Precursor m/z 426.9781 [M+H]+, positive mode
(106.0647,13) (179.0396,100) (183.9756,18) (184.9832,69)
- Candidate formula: C16H15BrN2O3S2
- Any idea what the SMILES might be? CCc1cc(-c2csc(S(=O)(=O)Nc3ccc(C)cc3Br)c2)on1
- Instrument: Orbitrap ID-X
- Which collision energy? NCE 45%
